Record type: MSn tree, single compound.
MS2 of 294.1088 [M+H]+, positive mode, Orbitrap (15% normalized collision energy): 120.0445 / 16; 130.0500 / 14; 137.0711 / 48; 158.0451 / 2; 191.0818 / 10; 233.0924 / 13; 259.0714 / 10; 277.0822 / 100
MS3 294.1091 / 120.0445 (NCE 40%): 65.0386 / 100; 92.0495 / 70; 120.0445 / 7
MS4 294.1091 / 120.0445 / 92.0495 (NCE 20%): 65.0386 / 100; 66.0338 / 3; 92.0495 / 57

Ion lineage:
C13H16N3O5+, minus C6H10N2O4 gives C7H6NO+, minus CO gives C6H6N+
Which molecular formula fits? C13H15N3O5
Tentative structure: CC(NC(=O)CC(=O)O)C(=O)Nc1ccccc1C(N)=O
What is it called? 3-[[1-(2-carbamoylanilino)-1-oxopropan-2-yl]amino]-3-oxopropanoic acid
